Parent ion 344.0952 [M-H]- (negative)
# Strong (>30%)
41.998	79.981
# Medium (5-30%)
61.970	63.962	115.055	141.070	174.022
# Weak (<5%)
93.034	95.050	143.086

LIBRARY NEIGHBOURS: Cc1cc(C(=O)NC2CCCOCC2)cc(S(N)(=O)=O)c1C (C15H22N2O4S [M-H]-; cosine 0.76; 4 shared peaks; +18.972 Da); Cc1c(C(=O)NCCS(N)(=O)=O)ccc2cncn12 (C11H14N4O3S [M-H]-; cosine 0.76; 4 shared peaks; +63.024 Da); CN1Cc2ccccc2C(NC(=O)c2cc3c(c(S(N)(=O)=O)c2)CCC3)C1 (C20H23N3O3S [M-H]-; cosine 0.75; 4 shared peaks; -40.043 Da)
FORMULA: C18H19NO4S
PRECURSOR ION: C18H18NO4S-
FRAGMENTS: 174.022 C6H8NO3S-, 141.070 C11H9-, 115.055 C9H7-, 93.034 C6H5O-, 79.981 H2NO2S-, 63.962 O2S-, 61.970 NOS-, 41.998 CNO-
GROUPS: amide, sulfonamide, benzene ring, furan
SMILES: Cc1cc(S(=O)(=O)NC(=O)C2CC23CCc2ccccc23)c(C)o1
INSTRUMENT: Orbitrap ID-X
COLLISION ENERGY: NCE 60
